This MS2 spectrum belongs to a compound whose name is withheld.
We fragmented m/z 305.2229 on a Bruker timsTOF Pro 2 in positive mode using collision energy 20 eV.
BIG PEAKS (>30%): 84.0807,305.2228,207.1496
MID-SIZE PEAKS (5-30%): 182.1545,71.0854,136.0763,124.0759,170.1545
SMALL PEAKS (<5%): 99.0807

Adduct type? [M+H]+
Assigned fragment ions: 207.1496 C12H19N2O+, 182.1545 C11H20NO+, 136.0763 C8H10NO+, 84.0807 C5H10N+, 71.0854 C5H11+
What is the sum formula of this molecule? C18H28N2O2
DBE: 6
Functional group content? amide, methoxy, aniline nitrogen, benzene ring, piperidine
Predicted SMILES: CCC(CC)C(=O)N1CCC(Nc2cccc(OC)c2)CC1
